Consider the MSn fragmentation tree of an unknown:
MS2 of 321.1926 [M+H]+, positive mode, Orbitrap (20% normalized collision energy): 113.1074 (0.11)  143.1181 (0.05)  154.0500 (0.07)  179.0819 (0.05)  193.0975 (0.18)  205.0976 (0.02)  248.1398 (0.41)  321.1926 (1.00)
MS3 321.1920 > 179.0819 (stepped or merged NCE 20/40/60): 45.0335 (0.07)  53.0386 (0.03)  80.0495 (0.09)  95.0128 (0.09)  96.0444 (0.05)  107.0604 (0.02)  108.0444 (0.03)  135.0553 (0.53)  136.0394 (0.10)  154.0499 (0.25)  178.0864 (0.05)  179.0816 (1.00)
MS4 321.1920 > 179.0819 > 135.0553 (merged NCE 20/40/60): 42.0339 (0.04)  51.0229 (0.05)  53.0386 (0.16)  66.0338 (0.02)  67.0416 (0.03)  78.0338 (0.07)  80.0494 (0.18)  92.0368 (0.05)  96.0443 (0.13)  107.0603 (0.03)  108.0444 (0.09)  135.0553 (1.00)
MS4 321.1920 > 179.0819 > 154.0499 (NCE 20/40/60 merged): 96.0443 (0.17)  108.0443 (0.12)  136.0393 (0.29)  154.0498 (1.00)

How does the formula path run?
C16H25N4O3+ -(C7H14N2O)-> C9H11N2O2+ -(C2H4O)-> C7H7N2O+
Q: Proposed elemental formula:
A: C16H24N4O3
Q: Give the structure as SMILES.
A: CCNC(=O)CN1CCCN(C(=O)c2cccn(C)c2=O)CC1
Q: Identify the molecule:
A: N-ethyl-2-[4-(1-methyl-2-oxo-1,2-dihydropyridine-3-carbonyl)-1,4-diazepan-1-yl]acetamide
